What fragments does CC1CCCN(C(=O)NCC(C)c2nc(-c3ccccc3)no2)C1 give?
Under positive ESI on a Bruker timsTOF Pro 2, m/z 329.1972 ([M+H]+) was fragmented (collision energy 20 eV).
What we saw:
#,mass/charge,rel. int. %
1,83.0869,4
2,100.1131,33
3,112.0401,4
4,119.0611,8
5,126.0919,100
6,143.1186,10
7,145.0403,3
8,174.0667,3
9,187.0874,10
10,211.1451,7
11,230.0934,50
12,329.1981,58
CCS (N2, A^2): 181.0
